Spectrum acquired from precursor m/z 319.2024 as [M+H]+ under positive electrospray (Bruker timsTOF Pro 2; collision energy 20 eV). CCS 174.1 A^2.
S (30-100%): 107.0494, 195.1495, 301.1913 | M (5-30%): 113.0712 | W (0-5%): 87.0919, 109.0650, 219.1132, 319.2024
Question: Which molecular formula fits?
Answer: C18H26N2O3
Question: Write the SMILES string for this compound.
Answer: CC(O)(CC(=O)N1CCN(Cc2ccc(O)cc2)CC1)C1CC1
Question: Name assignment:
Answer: 3-cyclopropyl-3-hydroxy-1-{4-[(4-hydroxyphenyl)methyl]piperazin-1-yl}butan-1-one
